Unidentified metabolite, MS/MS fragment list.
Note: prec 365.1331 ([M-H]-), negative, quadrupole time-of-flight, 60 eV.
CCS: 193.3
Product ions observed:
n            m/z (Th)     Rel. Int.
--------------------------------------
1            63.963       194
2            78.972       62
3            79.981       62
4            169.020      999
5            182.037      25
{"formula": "C21H22N2O2S", "groups": "secondary amine, sulfonamide, benzene ring", "smiles": "NS(=O)(=O)c1ccc(CCNC(c2ccccc2)c2ccccc2)cc1", "name": "4-{2-[(diphenylmethyl)amino]ethyl}benzene-1-sulfonamide"}
